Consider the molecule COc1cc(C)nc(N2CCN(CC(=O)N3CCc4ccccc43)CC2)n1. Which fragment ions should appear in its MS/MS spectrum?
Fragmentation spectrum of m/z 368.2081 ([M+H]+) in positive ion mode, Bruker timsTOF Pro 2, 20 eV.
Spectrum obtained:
368.209 | 1.000 / 221.140 | 0.729 / 166.098 | 0.311 / 192.114 | 0.039
CCS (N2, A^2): 196.8
